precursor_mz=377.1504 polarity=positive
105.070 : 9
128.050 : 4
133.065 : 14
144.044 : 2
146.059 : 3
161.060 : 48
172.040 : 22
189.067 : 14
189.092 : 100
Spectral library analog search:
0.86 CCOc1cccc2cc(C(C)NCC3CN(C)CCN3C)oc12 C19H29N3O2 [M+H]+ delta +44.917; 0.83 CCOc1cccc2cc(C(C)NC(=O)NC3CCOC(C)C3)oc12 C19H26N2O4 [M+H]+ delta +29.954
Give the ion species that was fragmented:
[M+H]+
What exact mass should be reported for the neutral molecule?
376.1423
Formulas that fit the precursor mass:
C22H20N2O4 (+2.2 ppm), C21H25ClO4 (-2.7 ppm), C12H27ClFN4O4P (-3.0 ppm), C12H18F2N8O4 (+3.2 ppm), C11H20N8O7 (-6.3 ppm); 113 CHNOPSFCl formulas within 10 ppm
Formula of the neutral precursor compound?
C22H20N2O4
Assign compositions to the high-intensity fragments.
189.092 C12H13O2+; 189.067 C10H9N2O2+; 172.040 C10H6NO2+; 161.060 C10H9O2+; 146.059 C9H8NO+; 133.065 C9H9O+; 128.050 C9H6N+; 105.070 C8H9+
Present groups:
amide; benzene ring; pyridine; furan
Canonical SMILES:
CCOc1cccc2cc(C(C)NC(=O)c3c[nH]c(=O)c4ccccc34)oc12
Instrument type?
Bruker timsTOF Pro 2
Energy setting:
40 eV
CCS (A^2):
183.6
